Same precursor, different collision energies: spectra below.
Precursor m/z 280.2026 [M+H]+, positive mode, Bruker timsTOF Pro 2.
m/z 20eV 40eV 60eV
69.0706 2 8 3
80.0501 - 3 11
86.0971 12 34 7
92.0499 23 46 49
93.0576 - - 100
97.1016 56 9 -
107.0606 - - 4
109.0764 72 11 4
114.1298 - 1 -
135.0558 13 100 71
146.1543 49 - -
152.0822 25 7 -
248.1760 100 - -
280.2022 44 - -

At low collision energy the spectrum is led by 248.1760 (C14H22N3O+); at high energy, 93.0576 (C6H7N+) takes over.
fragments	248.1760 C14H22N3O+, 152.0822 C7H10N3O+, 146.1543 C8H20NO+, 135.0558 C7H7N2O+, 109.0764 C6H9N2+, 97.1016 C7H13+, 93.0576 C6H7N+, 92.0499 C6H6N+
formula	C15H25N3O2
smiles	c1ccc(CNC(=O)NC(CCOC)C(C)(C)C)cn1
name	3-(1-methoxy-4,4-dimethylpentan-3-yl)-1-[(pyridin-3-yl)methyl]urea
